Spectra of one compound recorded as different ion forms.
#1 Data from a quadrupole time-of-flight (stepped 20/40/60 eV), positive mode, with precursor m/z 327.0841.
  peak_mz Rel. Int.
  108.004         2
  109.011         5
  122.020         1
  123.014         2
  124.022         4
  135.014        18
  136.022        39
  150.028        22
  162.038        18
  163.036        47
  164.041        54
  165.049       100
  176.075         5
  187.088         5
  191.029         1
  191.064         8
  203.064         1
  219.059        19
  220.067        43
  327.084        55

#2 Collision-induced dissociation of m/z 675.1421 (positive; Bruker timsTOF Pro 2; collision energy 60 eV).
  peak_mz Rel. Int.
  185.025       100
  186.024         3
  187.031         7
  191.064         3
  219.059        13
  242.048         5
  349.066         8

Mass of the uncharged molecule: 326.0768 from 327.0841 as [M+H]+; 326.0764 from 675.1421 as [2M+Na]+.
- Which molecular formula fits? C14H18N2O3S2
- Main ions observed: from the [M+H]+ precursor, 220.067 C11H12N2OS+, 219.059 C11H11N2OS+, 165.049 C8H9N2S+, 164.041 C8H8N2S+, 136.022 C7H6NS+
- Which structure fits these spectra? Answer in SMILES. CCCS(=O)(=O)C(C)C(=O)N(C)c1nc2ccccc2s1
